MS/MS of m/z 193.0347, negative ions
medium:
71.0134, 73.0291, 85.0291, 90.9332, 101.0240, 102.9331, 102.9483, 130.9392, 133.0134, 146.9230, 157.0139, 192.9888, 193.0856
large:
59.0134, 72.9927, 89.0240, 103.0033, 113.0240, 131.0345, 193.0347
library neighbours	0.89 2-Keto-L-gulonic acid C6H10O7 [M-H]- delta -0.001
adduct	[M-H]-
neutral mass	194.0427
formula	C6H10O7
fragments	113.0240 C5H5O3-; 72.9927 C2HO3-; 59.0134 C2H3O2-
np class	Carbohydrates; Saccharides
smiles	C1(C(=O)O)OC(O)C(O)C(O)C1O
name	D-GlcA
reported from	Solanum lycopersicum, Eremurus turkestanicus, among others
instrument	Orbitrap ID-X
collision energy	15% (normalized)
